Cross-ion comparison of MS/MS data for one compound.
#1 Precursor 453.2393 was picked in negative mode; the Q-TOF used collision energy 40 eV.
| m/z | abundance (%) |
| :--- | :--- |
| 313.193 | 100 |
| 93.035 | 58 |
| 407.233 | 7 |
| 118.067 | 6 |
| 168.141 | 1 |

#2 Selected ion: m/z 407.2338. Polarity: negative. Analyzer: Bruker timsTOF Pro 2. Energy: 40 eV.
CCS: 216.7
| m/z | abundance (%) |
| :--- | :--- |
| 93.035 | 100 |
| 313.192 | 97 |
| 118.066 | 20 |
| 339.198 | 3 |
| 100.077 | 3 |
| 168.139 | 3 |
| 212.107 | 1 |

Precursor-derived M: 408.2411 from 453.2393 as [M+HCOO]-, 408.2411 from 407.2338 as [M-H]-.
FORMULA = C25H32N2O3
FRAGMENTS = from the [M-H]- precursor, 313.192 C19H25N2O2-, 118.066 C8H8N-, 93.035 C6H5O-
SMILES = CC(C)(C)C(=O)N1CCC(C(=O)NCc2ccc(COc3ccccc3)cc2)CC1
NAME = 1-(2,2-dimethylpropanoyl)-N-{[4-(phenoxymethyl)phenyl]methyl}piperidine-4-carboxamide
